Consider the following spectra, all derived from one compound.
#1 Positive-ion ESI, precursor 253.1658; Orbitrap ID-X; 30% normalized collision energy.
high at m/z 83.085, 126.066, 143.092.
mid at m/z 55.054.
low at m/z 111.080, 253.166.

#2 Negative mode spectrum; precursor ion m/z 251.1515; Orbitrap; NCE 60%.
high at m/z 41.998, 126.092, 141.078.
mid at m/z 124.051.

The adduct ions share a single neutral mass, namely 252.1585 from 253.1658 as [M+H]+, 252.1588 from 251.1515 as [M-H]-.
Question: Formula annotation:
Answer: C12H20N4O2
Question: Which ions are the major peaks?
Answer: from the [M+H]+ precursor, 143.092 C5H11N4O+, 126.066 C5H8N3O+, 83.085 C6H11+, 55.054 C4H7+
Question: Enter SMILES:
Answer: [nH]1nc(CCCNC(=O)C2CCCCC2)[nH]c1=O
Question: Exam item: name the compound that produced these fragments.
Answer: N-[3-(5-oxo-2,5-dihydro-1H-1,2,4-triazol-3-yl)propyl]cyclohexanecarboxamide
